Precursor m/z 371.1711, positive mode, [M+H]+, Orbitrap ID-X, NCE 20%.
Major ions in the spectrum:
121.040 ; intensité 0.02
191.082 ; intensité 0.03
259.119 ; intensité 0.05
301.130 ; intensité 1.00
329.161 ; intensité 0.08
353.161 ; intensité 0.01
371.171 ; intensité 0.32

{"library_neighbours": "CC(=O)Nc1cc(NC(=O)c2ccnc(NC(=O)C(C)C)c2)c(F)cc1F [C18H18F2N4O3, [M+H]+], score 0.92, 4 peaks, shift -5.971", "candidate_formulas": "C19H22N4O4 (-0.8 ppm), C11H24ClFN8O3 (-1.5 ppm), C12H28ClN6O3P (-2.9 ppm), C20H18N8 (-4.4 ppm), C15H29F2N2O2PS (-4.6 ppm); 37 CHNOPSFCl formulas within 5 ppm", "formula": "C19H22N4O4", "fragments": "329.161 C17H21N4O3+, 301.130 C15H17N4O3+, 259.119 C13H15N4O2+", "smiles": "COc1ccc(NC(C)=O)cc1NC(=O)c1ccnc(NC(=O)C(C)C)c1"}
